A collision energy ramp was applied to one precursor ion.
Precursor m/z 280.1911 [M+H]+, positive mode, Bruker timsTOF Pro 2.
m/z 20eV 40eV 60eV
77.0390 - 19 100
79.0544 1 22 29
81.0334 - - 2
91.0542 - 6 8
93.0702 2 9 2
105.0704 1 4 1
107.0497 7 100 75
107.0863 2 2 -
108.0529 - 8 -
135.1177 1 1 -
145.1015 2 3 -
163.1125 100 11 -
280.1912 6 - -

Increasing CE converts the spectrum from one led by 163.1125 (C11H15O+) to one led by 77.0390 (C6H5+).
Q: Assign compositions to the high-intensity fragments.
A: 163.1125 C11H15O+, 107.0497 C7H7O+, 79.0544 C6H7+, 77.0390 C6H5+
Q: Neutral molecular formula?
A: C16H25NO3
Q: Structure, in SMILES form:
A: O(CC(C)C)c1cccc(CNC(C(=O)O)C(C)C)c1
Q: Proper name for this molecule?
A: 3-methyl-2-({[3-(2-methylpropoxy)phenyl]methyl}amino)butanoic acid
